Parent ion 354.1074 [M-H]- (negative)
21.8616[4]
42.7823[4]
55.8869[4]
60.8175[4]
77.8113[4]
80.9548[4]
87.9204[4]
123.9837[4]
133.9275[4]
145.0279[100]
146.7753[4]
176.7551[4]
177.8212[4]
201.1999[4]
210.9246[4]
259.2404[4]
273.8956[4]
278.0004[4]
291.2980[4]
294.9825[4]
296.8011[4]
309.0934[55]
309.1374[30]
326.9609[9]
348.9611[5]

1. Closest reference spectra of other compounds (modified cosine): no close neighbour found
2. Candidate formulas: C16H16F3N3O3 (+0.8 ppm), C14H13N9O3 (+1.5 ppm), C14H21N5O2S2 (+2.8 ppm), C11H17N9O3S (-8.0 ppm); 87 CHNOPSFCl formulas within 10 ppm
3. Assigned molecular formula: C16H16F3N3O3
4. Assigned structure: Cn1cc(OC2COCC2NC(=O)Cc2cc(F)c(F)cc2F)cn1
5. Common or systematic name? N-[(3S,4S)-4-[(1-methyl-1H-pyrazol-4-yl)oxy]oxolan-3-yl]-2-(2,4,5-trifluorophenyl)acetamide
6. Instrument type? Bruker timsTOF Pro 2
7. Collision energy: 20 eV
8. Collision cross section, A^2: 183.3
